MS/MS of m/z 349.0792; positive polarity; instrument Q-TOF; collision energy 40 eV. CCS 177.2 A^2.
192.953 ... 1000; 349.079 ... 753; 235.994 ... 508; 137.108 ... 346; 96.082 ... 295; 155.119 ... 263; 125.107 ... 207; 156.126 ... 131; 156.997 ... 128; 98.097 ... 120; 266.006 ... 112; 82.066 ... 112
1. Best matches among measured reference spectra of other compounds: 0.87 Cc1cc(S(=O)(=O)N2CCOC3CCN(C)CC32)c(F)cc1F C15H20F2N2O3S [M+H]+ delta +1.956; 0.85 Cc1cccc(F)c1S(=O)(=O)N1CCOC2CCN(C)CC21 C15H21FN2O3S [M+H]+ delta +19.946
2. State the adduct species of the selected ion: [M+H]+
3. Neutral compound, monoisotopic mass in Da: 348.0711
4. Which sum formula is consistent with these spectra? C14H18ClFN2O3S
5. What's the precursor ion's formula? C14H19ClFN2O3S+
6. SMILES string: CN1CCC2OCCN(S(=O)(=O)c3cccc(Cl)c3F)C2C1
